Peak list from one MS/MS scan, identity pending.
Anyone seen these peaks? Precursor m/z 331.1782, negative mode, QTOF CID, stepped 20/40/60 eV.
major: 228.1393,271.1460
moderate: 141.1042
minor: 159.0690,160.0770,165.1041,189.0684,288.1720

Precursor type [M-H]-; M(neutral) = 331.1782 + 1.0073 = 332.1855 Da.
formula_candidates=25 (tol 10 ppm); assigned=C17H24N4O3; error=+1.9 ppm; rdbe=8
Breaking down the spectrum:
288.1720 C16H22N3O2-, loss of isocyanic acid (CHNO)
271.1460 C16H19N2O2-, loss of CH4N2O
228.1393 C15H18NO-, loss of C2H5N3O2
165.1041 C9H13N2O-, loss of C8H10N2O2
141.1042 C7H13N2O-, loss of C10H10N2O2
Final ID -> C(N)(=O)NC(CC(=O)N(CC(N)=O)C1CCCC1)c1ccccc1 | C17H24N4O3
